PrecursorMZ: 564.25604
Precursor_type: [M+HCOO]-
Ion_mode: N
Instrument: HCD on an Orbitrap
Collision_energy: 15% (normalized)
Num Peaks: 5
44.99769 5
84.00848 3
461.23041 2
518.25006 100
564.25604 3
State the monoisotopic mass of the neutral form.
519.2594
Which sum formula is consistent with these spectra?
C27H33N7O4
Structure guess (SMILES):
CNC(=O)Nc1ccc(-c2nc(N3CC4CCC(C3)O4)c3cnn(C4CCC5(CC4)OCCO5)c3n2)cc1
